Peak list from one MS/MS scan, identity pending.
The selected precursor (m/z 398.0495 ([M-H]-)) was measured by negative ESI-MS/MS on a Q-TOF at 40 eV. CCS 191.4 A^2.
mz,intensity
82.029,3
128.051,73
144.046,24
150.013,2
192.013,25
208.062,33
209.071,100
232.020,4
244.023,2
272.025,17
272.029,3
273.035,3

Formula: C18H14ClN5O2S
Smiles: O=S(=O)(Nc1ncn(Cc2ccc(Cl)cc2)n1)c1cccc2cccnc12
